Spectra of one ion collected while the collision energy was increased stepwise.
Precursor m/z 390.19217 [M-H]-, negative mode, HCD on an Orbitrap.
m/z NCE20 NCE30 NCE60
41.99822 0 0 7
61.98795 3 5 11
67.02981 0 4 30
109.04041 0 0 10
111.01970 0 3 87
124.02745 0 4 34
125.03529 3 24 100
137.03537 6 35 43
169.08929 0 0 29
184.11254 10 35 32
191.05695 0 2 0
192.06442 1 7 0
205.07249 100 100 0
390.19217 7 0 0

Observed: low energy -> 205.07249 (C9H9N4O2-) base peak; high energy -> 125.03529 (C5H5N2O2-) base peak.
- Key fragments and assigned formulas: 205.07249 C9H9N4O2-, 184.11254 C13H14N-, 169.08929 C12H11N-, 137.03537 C6H5N2O2-, 125.03529 C5H5N2O2-, 111.01970 C4H3N2O2-, 67.02981 C3H3N2-
- Assigned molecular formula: C22H25N5O2
- Assigned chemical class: Organoheterocyclic compounds > Indoles and derivatives > Pyrroloindoles
- Identify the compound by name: 3,12-Dihydroroquefortine
- Propose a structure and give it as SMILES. c1ccc2c(c1)C1(C(C)(C)C=C)CC3C(=O)NC(Cc4cnc[nH]4)C(=O)N3C1N2
- From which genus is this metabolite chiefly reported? Penicillium
